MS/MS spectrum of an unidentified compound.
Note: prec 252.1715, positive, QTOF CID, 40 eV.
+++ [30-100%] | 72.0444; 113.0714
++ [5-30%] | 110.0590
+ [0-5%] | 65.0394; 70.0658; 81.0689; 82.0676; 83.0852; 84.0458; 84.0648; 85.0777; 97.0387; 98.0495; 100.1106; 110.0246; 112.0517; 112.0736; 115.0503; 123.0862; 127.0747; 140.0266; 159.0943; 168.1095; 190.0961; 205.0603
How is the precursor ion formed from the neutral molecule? [M+H]+
Which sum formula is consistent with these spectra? C13H21N3O2
Which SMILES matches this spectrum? C=CCC(CC)NC(=O)Nc1c(CC)noc1C
